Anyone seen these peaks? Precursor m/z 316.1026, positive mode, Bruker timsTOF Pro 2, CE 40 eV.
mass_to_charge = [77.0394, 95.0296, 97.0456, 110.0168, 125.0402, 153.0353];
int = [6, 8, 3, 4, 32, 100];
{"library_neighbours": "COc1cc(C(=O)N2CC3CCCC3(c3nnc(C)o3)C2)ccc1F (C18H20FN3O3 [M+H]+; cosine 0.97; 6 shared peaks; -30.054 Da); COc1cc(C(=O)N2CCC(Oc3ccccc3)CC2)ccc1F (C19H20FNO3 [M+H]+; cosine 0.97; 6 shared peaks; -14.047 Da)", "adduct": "[M+H]+", "formula": "C14H18FNO4S", "fragments": "153.0353 C8H6FO2+, 125.0402 C7H6FO+, 110.0168 C6H3FO+, 95.0296 C6H4F+", "smiles": "COc1cc(C(=O)N(C)CC2CCS(=O)(=O)C2)ccc1F"}
